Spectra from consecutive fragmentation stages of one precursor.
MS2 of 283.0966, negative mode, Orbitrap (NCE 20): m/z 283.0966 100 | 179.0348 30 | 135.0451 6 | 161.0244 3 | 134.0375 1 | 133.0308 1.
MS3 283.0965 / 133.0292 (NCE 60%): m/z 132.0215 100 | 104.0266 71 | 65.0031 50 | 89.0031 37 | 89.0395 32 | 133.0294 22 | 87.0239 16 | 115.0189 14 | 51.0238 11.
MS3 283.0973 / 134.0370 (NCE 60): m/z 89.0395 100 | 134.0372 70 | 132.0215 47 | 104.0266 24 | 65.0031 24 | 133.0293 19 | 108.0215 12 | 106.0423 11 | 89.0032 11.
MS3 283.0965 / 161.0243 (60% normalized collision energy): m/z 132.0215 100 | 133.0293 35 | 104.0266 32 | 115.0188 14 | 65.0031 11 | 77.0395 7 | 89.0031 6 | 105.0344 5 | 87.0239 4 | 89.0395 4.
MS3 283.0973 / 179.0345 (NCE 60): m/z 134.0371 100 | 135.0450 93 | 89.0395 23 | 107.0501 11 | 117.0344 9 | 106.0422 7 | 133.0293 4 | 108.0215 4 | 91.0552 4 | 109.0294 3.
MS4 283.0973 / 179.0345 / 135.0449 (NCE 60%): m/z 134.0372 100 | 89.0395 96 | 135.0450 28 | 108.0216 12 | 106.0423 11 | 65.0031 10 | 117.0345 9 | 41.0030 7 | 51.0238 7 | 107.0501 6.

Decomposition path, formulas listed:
C17H15O4-, minus C9H10O2 gives C8H5O2-
C17H15O4-, minus C9H9O2 gives C8H6O2-
C17H15O4-, minus C8H10O gives C9H5O3-
C17H15O4-, minus C8H8 gives C9H7O4-, minus CO2 gives C8H7O2-
Anyone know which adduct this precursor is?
[M-H]-
Molecular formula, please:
C17H16O4
Identify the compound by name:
Caffeic acid phenethyl ester
Proposed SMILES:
Oc1cc(C=CC(=O)OCCc2ccccc2)ccc1O
Documented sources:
Populus violascens, Populus szechuanica, Populus deltoides
